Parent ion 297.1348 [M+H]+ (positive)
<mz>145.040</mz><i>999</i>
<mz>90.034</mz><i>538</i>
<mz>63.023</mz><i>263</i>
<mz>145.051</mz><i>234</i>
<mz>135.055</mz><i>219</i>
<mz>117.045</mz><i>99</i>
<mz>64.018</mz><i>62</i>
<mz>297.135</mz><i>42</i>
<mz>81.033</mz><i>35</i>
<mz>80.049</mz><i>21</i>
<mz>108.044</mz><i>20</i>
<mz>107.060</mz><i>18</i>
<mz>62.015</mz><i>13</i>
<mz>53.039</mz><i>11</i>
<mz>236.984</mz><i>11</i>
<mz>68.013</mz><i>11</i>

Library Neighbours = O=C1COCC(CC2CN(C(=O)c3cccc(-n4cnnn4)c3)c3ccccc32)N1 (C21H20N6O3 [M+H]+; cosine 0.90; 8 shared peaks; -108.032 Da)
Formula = C16H16N4O2
Fragments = 145.040 C8H5N2O+, 135.055 C7H7N2O+, 117.045 C7H5N2+, 90.034 C6H4N+, 64.018 C4H2N+
Smiles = Cc1cc(C2CCCN2C(=O)c2ccc3[nH]ncc3c2)no1
Instrument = Orbitrap ID-X, MSn scans merged into one pseudo-MS2
Collision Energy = stepped or merged NCE 20/30/40/60
